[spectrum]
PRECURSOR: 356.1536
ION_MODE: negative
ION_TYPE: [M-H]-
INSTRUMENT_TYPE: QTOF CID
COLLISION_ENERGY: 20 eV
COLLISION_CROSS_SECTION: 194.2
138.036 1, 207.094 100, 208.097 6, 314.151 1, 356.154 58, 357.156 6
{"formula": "C18H20FN5O2", "precursor_ion": "C18H19FN5O2-", "fragments": "207.094 C11H12FN2O-", "smiles": "CCc1ncc(NC(=O)N2CCN(C(=O)c3cccc(F)c3)CC2)cn1"}
